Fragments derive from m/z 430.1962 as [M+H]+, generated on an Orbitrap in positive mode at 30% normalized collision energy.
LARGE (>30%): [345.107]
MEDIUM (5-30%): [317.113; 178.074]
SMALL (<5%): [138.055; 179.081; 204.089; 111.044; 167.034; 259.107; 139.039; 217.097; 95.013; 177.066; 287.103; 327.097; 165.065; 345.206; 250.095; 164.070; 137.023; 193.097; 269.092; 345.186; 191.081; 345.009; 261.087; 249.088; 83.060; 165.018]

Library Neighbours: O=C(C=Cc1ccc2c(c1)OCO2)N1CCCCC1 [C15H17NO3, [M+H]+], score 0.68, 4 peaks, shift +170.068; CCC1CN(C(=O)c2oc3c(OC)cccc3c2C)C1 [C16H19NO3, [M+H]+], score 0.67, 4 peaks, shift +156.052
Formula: C22H27N3O6
Rdbe: 11
Smiles: O=C(COc1coc(CN2CCN(C(=O)c3ccco3)CC2)cc1=O)N1CCCCC1
